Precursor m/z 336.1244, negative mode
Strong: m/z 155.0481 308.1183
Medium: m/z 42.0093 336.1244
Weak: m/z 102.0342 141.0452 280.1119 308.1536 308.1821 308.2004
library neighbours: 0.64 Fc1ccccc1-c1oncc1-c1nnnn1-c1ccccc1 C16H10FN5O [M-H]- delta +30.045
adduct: [M-H]-
candidate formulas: C20H19NO4 (+0.8 ppm), C21H15N5 (-3.2 ppm), C8H22F3N7S2 (-4.0 ppm); 26 CHNOPSFCl formulas within 5 ppm
formula: C21H15N5
rdbe: 17
groups: benzene ring; indole
smiles: c1ccc(-c2ccc(-n3nnnc3-c3c[nH]c4ccccc34)cc2)cc1
instrument: Orbitrap ID-X
collision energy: merged NCE 20/30/60
